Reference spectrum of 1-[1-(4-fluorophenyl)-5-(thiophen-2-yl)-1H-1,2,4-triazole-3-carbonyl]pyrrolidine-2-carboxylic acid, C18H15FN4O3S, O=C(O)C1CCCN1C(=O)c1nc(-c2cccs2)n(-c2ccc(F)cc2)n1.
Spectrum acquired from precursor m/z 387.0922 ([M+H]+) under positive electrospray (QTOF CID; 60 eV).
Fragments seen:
Strong (above 30% of base peak): 83.030, 95.030, 135.036 | Medium (5-30%): 123.036, 135.002, 272.030 | Weak (below 5%): 75.023, 107.030, 108.025, 163.031, 290.040
Ion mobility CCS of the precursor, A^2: 188.7
